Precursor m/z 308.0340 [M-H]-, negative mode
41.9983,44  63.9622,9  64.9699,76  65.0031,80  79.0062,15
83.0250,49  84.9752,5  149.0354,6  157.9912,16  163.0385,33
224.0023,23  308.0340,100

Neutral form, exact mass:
309.0419
Formulas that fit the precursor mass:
C15H7F4NO2 (0.0 ppm), C11H13ClFNO6 (-0.9 ppm), C12H11N3O5S (-2.2 ppm), C13H12FN3OS2 (+2.2 ppm), C8H14ClF2NO7 (-4.6 ppm); 35 CHNOPSFCl formulas within 5 ppm
What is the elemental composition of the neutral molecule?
C12H11N3O5S
Tentative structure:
Cc1nnc(-c2ccc(S(=O)(=O)NCc3ccco3)o2)o1
Which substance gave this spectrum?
N-[(FURAN-2-YL)METHYL]-5-(5-METHYL-1,3,4-OXADIAZOL-2-YL)FURAN-2-SULFONAMIDE
Which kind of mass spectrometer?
Orbitrap ID-X, MSn scans merged into one pseudo-MS2
CE:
merged NCE 20/30/40/60
